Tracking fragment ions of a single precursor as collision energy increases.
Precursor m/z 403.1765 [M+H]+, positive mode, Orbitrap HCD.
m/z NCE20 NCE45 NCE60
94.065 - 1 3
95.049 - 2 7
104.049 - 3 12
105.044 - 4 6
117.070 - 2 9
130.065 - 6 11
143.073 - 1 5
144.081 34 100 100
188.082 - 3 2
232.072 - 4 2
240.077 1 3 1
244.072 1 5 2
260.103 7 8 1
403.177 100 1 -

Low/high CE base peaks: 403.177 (C23H23N4O3+) / 144.081 (C10H10N+).
FRAGMENTS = 144.081 C10H10N+, 130.065 C9H8N+
FORMULA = C23H22N4O3
SMILES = CCOC(=O)c1nn(-c2ccccc2)c(=O)cc1NCCc1c[nH]c2ccccc12
